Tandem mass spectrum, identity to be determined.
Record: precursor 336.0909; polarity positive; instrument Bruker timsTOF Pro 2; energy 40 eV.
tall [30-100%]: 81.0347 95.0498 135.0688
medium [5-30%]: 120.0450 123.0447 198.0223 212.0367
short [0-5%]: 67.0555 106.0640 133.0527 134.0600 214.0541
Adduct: [M+H]+
Neutral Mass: 335.0827
Precursor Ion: C16H18NO5S+
Fragments: 135.0688 C8H9NO+; 95.0498 C6H7O+; 81.0347 C5H5O+
Formula: C16H17NO5S
Rdbe: 9
Groups: amide, benzene ring, furan
Smiles: CS(=O)(=O)c1ccc2c(c1)N(C(=O)CCc1ccoc1)CCO2
